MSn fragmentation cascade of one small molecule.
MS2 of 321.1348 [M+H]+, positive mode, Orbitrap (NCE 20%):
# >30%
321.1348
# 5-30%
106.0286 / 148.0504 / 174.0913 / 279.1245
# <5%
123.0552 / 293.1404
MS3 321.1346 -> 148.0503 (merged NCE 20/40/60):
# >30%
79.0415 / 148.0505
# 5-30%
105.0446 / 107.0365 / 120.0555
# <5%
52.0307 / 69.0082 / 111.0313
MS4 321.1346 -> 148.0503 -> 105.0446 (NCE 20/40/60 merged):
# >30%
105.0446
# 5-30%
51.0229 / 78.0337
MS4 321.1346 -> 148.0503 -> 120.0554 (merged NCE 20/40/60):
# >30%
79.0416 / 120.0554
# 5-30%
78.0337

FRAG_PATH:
C18H17N4O2+ -(C11H11NO)-> C7H6N3O+ -(CHNO)-> C6H5N2+
C18H17N4O2+ -(C11H11NO)-> C7H6N3O+ -(CO)-> C6H6N3+
1. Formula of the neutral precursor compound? C18H16N4O2
2. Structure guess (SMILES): c1(C)cccc(N2CC(c3noc(-c4ccncc4)n3)CC2=O)c1
